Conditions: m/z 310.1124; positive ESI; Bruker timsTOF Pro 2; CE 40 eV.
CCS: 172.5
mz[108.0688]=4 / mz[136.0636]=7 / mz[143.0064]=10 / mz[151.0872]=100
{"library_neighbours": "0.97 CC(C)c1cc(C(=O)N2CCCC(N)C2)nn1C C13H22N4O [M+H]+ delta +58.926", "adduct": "[M+H]+", "neutral_mass": "309.1044", "candidate_formulas": "C12H20FNO5S (+1.6 ppm), C15H17ClFN3O (+2.3 ppm), C12H17F2NO6 (+8.8 ppm); 40 CHNOPSFCl formulas within 10 ppm", "formula": "C15H17ClFN3O", "fragments": "151.0872 C8H11N2O+, 143.0064 C7H5ClF+", "smiles": "CC(C)c1cc(C(=O)NCc2c(F)cccc2Cl)nn1C"}
